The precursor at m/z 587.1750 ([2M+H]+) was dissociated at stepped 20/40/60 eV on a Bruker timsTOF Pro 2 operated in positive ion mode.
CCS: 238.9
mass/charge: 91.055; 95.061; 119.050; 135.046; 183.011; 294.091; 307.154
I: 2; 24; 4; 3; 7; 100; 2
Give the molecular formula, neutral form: C13H15N3O3S. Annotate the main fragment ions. 183.011 C8H7O3S+, 119.050 C8H7O+, 95.061 C5H7N2+. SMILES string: C(Cc1cn[nH]c1)NS(=O)(=O)c1cccc2c1OCC2.
